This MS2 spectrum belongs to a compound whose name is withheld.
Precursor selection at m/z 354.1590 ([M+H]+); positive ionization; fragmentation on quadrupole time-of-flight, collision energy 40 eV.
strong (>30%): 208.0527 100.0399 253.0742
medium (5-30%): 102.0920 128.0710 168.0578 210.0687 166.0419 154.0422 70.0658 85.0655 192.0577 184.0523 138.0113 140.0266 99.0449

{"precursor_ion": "C17H25ClN3O3+", "formula": "C17H24ClN3O3", "rdbe": "7", "smiles": "COC1CCN(C(=O)NCC2CN(c3ccc(Cl)cc3)CCO2)C1"}
